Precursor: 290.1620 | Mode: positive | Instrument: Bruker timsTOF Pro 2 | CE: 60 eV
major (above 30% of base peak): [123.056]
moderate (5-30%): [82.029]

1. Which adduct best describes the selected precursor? [M+H]+
2. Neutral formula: C14H19N5O2
3. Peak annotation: 123.056 C6H7N2O+; 82.029 C4H4NO+
4. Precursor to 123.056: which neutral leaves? C8H13N3O
5. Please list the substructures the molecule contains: amide; piperidine; pyrazole
6. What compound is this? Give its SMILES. c1(C)nn(C)cc1C(=O)N1CCC(c2nc(C)no2)CC1
